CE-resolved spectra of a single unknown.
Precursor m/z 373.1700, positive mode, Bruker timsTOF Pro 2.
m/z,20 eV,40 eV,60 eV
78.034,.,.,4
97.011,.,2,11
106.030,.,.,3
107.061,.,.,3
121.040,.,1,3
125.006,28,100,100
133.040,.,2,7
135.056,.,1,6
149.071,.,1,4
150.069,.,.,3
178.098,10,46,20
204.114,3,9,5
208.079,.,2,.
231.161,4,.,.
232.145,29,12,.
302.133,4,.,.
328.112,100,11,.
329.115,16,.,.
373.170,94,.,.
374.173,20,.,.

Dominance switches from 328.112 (C17H18N3O2S+) to 125.006 (C6H5OS+) across the collision energy range.
- Which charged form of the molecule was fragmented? [M+H]+
- For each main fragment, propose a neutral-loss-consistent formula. 328.112 C17H18N3O2S+; 232.145 C13H18N3O+; 178.098 C9H12N3O+; 125.006 C6H5OS+; 97.011 C5H5S+
- What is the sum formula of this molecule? C19H24N4O2S
- Elucidated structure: CCNC(=O)c1ccc(N2CCC(NC(=O)c3ccc(C)s3)CC2)nc1
